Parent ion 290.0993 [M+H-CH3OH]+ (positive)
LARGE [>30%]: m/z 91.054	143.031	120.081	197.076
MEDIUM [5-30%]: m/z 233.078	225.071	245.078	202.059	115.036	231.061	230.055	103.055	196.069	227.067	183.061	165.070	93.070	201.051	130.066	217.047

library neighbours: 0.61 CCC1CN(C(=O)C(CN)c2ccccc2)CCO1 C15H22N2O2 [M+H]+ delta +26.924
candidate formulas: C17H17F2NO3 (+1.8 ppm), C17H20FNO2S (-5.1 ppm), C8H22F2N5O2PS (-5.5 ppm), C14H21F2NO3S (-8.7 ppm), C16H19NO6 (-9.3 ppm); 46 CHNOPSFCl formulas within 10 ppm
formula: C17H17F2NO3
fragments: 143.031 C7H5F2O+; 120.081 C8H10N+; 91.054 C7H7+
smiles: COCc1cccc(CNC(=O)COc2cc(F)cc(F)c2)c1
instrument: Bruker timsTOF Pro 2
collision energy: 40 eV
ccs: 161.0
